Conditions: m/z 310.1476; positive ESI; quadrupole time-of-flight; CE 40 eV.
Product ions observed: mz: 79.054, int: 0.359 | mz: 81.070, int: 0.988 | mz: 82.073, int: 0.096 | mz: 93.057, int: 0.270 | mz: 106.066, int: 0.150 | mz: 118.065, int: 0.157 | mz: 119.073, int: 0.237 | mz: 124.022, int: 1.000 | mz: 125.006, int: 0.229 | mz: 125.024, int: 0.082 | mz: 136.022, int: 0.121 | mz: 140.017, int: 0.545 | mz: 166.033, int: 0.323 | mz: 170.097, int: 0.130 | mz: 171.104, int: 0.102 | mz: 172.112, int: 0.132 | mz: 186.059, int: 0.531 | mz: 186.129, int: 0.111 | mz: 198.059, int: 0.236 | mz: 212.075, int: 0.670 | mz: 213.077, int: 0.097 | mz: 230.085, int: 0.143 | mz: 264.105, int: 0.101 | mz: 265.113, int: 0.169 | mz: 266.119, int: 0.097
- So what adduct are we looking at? [M+H]+
- Anyone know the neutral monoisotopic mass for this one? 309.1399
- Which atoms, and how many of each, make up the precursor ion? C16H24NO3S+
- Which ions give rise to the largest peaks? 212.075 C10H14NO2S+, 186.059 C8H12NO2S+, 166.033 C8H8NOS+, 140.017 C6H6NOS+, 124.022 C6H6NS+, 93.057 C6H7N+, 81.070 C6H9+, 79.054 C6H7+
- Annotation, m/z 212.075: C10H14NO2S+
- Loss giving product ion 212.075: C6H10O
- State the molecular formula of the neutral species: C16H23NO3S
- Can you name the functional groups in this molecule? aniline nitrogen, benzene ring, morpholine
- Identify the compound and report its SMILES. CCS(=O)(=O)c1ccccc1N1CCOC2(CCCC2)C1
